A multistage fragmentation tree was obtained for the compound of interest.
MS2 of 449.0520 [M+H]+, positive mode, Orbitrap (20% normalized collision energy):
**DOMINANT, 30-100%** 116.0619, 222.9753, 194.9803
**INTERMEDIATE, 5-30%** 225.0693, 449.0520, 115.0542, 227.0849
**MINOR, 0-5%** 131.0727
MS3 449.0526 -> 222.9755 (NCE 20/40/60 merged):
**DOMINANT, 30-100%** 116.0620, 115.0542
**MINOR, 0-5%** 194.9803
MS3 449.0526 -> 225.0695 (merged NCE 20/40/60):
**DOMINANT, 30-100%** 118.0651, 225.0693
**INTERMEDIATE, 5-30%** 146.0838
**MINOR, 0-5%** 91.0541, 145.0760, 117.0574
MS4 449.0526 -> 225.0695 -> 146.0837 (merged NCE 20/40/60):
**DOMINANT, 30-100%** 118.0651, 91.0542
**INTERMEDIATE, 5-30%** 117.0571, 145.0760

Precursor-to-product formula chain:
C20H22BrN2O3S+ -(C10H14N2O2S)-> C10H8BrO+
C20H22BrN2O3S+ -(C10H9BrO)-> C10H13N2O2S+ -(CH3O2S)-> C9H10N2+
Formula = C20H21BrN2O3S
Smiles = CS(=O)(=O)N1CCN(C(=O)C2(c3cccc(Br)c3)CC2)Cc2ccccc21
Name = 4-[1-(3-bromophenyl)cyclopropanecarbonyl]-1-methanesulfonyl-2,3,4,5-tetrahydro-1H-1,4-benzodiazepine
